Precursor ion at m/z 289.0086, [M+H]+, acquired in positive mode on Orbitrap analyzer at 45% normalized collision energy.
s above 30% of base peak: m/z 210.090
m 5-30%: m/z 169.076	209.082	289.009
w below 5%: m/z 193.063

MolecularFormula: C12H9BrN4. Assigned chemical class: Indoles and derivatives. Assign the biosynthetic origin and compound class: Alkaloids / Histidine alkaloids / Imidazole alkaloids. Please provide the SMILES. Nc1nccc(-c2c[nH]c3ccc(Br)cc23)n1. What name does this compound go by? 4-(5-bromo-1H-indol-3-yl)pyrimidin-2-amine. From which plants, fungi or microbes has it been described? Aplidium meridianum.
